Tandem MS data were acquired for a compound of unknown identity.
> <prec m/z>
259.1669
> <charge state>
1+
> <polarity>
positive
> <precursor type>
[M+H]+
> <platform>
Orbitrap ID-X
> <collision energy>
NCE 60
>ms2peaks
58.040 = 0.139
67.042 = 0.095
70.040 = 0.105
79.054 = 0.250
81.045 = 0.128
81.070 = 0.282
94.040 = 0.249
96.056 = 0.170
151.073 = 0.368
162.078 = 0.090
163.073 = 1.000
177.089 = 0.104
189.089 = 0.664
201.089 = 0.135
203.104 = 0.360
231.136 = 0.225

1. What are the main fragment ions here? 203.104 C9H11N6+, 189.089 C8H9N6+, 163.073 C6H7N6+, 81.070 C6H9+, 79.054 C6H7+
2. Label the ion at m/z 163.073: C6H7N6+
3. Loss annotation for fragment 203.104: C4H8
4. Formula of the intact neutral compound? C13H18N6
5. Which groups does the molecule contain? aniline nitrogen; pyrrolidine; pyrazole
6. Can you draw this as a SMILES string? CCn1c(-c2ccn[nH]2)nnc1N1CC2CCC2C1
